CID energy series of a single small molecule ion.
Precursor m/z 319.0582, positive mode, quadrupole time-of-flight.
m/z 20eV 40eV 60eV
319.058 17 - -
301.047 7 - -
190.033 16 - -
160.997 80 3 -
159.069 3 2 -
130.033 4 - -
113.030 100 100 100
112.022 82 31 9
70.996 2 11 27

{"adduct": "[M+H]+", "formula": "C15H14N2O2S2", "smiles": "Cc1nc(CS(=O)Cc2cc(-c3ccccc3)no2)cs1"}
